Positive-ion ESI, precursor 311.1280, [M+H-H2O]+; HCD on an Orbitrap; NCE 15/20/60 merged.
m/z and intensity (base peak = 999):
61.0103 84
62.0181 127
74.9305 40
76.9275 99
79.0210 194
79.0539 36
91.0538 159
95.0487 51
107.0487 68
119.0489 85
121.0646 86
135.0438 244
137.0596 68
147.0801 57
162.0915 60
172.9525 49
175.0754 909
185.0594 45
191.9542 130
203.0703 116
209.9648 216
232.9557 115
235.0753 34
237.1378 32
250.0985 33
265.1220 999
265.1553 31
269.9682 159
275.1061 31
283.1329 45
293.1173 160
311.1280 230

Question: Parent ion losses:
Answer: CH2O2 (formic acid (or H2O + CO)) to 265.1220
Question: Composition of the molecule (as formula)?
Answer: C19H20O5
Question: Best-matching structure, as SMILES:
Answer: COc1ccccc1C(=O)C(CCC(=O)O)c1ccccc1OC
